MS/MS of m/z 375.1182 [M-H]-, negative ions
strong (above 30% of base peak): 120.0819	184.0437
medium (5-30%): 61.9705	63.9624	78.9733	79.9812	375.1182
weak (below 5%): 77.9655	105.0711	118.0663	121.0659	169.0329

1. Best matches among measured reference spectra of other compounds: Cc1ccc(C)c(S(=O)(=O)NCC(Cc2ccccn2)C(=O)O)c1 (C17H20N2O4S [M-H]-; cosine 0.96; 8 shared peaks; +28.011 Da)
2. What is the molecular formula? C19H21FN2O3S
3. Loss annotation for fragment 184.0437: C11H10FNO
4. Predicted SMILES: Cc1ccc(S(=O)(=O)NCC2CC(=O)N(c3ccc(F)cc3)C2)cc1C
5. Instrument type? Orbitrap ID-X, MSn scans merged into one pseudo-MS2
6. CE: NCE 20/40/45/60 merged
